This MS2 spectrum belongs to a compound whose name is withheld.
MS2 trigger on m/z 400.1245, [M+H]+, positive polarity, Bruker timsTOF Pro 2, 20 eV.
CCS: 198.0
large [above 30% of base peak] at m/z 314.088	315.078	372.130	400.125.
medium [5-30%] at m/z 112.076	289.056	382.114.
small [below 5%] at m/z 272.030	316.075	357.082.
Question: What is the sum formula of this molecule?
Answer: C19H18FN5O2S
Question: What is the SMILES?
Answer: O=C1NCCN(C(=O)c2nc(-c3cccs3)n(-c3ccc(F)cc3)n2)C1(C)C
